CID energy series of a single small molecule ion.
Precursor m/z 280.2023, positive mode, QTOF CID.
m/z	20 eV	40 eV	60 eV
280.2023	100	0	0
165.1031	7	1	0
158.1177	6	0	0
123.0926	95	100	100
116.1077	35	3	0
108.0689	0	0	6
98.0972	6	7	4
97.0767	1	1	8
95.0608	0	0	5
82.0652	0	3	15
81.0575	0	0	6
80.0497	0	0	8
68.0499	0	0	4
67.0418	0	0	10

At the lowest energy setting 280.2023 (C15H26N3O2+) is the base peak; at the highest, 123.0926 (C7H11N2+) is.
Q: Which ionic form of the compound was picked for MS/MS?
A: [M+H]+
Q: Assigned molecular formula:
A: C15H25N3O2
Q: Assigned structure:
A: CCC1CN(C(=O)CC(C)c2c(C)n[nH]c2C)CC1O
